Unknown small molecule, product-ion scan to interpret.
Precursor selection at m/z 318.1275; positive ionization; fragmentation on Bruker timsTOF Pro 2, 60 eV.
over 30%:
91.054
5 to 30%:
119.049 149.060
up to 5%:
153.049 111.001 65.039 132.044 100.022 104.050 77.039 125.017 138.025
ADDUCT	[M+H]+
NEUTRAL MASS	317.1198
PRECURSOR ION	C16H20N3O2S+
FORMULA	C16H19N3O2S
GROUPS	amide, methoxy, aniline nitrogen, benzene ring, piperazine, thiazole
SMILES	COCc1ccccc1C(=O)N1CCN(c2nccs2)CC1
